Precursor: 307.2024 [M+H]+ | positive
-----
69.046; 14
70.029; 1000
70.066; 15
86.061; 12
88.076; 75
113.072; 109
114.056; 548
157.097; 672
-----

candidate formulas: C10H26N8OS (+0.3 ppm), C17H26N2O3 (+2.6 ppm), C17H26F4 (-6.3 ppm); 14 CHNOPSFCl formulas within 10 ppm
formula: C17H26N2O3
smiles: CC(C)(C)c1cccc(OCCNC(=O)N2CCOCC2)c1
instrument: Bruker timsTOF Pro 2
collision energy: 60 eV
ccs: 184.5
